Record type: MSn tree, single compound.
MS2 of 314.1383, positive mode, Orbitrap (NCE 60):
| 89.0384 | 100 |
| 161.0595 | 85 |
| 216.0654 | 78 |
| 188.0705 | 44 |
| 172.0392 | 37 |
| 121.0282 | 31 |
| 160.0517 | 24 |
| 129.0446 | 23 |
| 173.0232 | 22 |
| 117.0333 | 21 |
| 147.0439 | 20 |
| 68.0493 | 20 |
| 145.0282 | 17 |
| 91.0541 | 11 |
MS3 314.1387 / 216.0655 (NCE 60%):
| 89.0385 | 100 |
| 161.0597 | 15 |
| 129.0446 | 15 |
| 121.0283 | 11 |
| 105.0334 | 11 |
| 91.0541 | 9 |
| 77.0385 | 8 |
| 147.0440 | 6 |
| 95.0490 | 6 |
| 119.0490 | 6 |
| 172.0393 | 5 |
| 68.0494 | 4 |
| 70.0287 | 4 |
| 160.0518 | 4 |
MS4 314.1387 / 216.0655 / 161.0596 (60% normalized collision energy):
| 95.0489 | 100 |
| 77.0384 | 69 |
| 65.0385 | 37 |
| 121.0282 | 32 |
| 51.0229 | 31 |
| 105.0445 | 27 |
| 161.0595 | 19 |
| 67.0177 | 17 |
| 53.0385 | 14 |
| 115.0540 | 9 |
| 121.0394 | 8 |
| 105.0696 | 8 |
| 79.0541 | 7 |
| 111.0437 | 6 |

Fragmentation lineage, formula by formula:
C18H20NO4+, minus C6H10O gives C12H10NO3+, minus C2HNO gives C10H9O2+
Question: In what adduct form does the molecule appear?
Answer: [M+H]+
Question: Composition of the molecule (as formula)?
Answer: C18H19NO4
Question: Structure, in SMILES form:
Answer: O=C(c1cc(=O)c2ccccc2o1)N1CCOC12CCCCC2
